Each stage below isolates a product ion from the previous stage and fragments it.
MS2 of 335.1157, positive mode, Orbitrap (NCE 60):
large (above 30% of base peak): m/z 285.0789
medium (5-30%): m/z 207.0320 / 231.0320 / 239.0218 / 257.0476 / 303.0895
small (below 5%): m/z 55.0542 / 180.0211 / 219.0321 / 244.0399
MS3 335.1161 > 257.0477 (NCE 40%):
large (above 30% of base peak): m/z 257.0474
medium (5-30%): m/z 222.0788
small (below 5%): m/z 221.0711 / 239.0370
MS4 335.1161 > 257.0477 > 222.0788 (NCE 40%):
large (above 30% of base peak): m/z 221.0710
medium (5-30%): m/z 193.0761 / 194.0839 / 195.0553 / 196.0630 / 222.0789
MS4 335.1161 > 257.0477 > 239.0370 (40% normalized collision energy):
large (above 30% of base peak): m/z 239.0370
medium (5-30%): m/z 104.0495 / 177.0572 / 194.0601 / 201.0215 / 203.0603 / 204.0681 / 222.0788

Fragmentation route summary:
C17H20ClN2O3+ -(C3H10O2)-> C14H10ClN2O+ -(Cl)-> C14H10N2O+
C17H20ClN2O3+ -(C3H10O2)-> C14H10ClN2O+ -(H2O)-> C14H8ClN2+
Question: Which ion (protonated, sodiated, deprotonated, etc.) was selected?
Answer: [M+H]+
Question: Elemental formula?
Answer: C17H19ClN2O3
Question: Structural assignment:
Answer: COC(=O)c1c(NC2CCCCC2)c2cccc(Cl)c2[nH]c1=O
Question: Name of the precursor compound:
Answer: METHYL 8-CHLORO-4-(CYCLOHEXYLAMINO)-2-OXO-1,2-DIHYDROQUINOLINE-3-CARBOXYLATE
